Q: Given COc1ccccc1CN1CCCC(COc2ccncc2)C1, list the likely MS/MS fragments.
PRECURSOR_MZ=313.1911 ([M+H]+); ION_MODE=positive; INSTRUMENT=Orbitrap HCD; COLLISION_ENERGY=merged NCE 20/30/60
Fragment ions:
TALL: 91.0539 [C7H7+], 121.0644 [C8H9O+], 313.1908 [C19H25N2O2+]
MEDIUM: 93.0695 [C7H9+], 98.0961 [C6H12N+], 109.0644 [C7H9O+], 119.0600 [C7H7N2+], 216.1018 [C13H14NO2+]
SHORT: 107.0487 [C7H7O+], 218.1538 [C14H20NO+]
